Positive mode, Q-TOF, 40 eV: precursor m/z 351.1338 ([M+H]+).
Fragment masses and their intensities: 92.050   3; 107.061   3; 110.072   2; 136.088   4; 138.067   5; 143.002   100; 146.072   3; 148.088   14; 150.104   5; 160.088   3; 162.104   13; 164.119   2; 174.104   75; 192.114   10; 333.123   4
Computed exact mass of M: 350.1258. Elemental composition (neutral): C15H19ClN6O2. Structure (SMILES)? Cn1ncc(Cl)c1C(=O)NCC1CCC(c2nc(C3CC3)n[nH]2)O1.
